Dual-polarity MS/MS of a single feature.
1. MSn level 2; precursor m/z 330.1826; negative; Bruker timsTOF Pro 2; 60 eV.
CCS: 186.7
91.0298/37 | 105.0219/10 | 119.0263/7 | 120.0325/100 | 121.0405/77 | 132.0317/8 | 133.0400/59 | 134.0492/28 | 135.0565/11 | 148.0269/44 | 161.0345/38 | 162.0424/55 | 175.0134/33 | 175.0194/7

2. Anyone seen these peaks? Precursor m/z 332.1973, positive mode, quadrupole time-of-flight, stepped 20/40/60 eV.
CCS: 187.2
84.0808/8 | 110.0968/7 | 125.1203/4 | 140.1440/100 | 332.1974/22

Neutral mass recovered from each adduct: 331.1899 from 330.1826 as [M-H]-, 331.1900 from 332.1973 as [M+H]+.
1. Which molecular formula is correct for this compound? C18H25N3O3
2. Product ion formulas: from the [M-H]- precursor, 162.0424 C8H6N2O2-; 148.0269 C7H4N2O2-; 133.0400 C7H5N2O-; 121.0405 C6H5N2O-; 120.0325 C6H4N2O-
3. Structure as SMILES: CC(C)C(C(=O)Nc1ccc2c(c1)NC(=O)CO2)N1CCCCC1
